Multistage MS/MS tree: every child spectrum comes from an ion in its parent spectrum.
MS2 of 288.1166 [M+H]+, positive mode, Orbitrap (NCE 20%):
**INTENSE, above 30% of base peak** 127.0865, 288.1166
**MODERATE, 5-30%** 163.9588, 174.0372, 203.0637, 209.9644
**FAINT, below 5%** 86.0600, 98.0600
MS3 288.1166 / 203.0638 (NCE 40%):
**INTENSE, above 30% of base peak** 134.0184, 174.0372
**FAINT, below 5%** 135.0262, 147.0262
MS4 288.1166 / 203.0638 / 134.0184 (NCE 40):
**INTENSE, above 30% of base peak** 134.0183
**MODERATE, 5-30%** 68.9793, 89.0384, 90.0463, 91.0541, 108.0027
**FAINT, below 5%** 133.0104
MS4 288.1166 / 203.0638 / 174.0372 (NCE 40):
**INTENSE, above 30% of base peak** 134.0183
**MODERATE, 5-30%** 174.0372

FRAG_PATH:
C15H18N3OS+, minus C4H7NO gives C11H11N2S+, minus CH3N gives C10H8NS+
{"formula": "C15H17N3OS", "smiles": "c1cccc(-c2csc(CN3CC(C(=O)NC)C3)n2)c1"}
